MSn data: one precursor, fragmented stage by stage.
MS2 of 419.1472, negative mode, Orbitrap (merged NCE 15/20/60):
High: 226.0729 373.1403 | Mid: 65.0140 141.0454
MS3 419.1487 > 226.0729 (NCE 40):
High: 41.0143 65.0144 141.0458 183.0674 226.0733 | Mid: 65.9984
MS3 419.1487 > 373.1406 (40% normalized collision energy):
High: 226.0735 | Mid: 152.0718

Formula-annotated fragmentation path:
C21H19N6O4- -(C10H11NO3)-> C11H8N5O-
C21H19N6O4- -(CH2O2)-> C20H17N6O2-
Note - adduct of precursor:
[M+HCOO]-
Which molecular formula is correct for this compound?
C20H18N6O2
Connectivity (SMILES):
NC(=O)CC(Nc1nc2c(cnn2-c2ccccc2)c(=O)[nH]1)c1ccccc1
